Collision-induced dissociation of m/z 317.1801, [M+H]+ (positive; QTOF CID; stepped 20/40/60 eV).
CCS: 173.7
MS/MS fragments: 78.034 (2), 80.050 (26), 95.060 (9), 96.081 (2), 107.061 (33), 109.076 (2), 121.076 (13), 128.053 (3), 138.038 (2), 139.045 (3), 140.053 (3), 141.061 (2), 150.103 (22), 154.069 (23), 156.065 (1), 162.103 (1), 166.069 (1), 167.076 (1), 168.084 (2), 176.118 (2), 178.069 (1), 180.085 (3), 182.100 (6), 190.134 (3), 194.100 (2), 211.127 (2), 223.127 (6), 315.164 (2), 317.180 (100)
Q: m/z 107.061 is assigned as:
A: C6H7N2+
Q: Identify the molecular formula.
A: C17H24N4S
Q: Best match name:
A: 4-({3-[4-(propan-2-yl)-1,3-thiazol-2-yl]piperidin-1-yl}methyl)pyridin-2-amine
Q: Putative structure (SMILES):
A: CC(C)c1csc(C2CCCN(Cc3ccnc(N)c3)C2)n1
